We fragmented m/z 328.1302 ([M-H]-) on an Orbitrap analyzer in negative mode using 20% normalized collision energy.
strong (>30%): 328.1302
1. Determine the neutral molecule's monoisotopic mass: 329.1376
2. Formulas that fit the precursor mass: C17H19N3O4 (-0.2 ppm), C12H22F3N3O2S (-3.1 ppm), C12H28ClN3OS2 (+3.8 ppm), C18H15N7 (-4.3 ppm), C11H28N3O2PS2 (+4.3 ppm); 22 CHNOPSFCl formulas within 5 ppm
3. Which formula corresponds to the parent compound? C17H19N3O4
4. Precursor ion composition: C17H18N3O4-
